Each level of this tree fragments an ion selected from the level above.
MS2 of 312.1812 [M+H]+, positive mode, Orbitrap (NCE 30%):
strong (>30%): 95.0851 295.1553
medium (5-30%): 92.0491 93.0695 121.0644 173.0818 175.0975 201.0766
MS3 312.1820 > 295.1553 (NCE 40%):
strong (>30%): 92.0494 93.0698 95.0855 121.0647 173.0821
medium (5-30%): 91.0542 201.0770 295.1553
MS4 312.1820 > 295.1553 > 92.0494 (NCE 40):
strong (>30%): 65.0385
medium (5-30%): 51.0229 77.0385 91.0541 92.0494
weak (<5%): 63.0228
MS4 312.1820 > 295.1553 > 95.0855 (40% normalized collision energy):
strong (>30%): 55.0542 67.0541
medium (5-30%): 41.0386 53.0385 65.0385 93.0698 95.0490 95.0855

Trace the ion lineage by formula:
C17H22N5O+ -(H3N)-> C17H19N4O+ -(C11H13N3O)-> C6H6N+
C17H22N5O+ -(H3N)-> C17H19N4O+ -(C10H8N4O)-> C7H11+
Empirical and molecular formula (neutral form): C17H21N5O. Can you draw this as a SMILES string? NC1CC2CC(C(=O)Nc3cnn(Cc4cccnc4)c3)CC12.
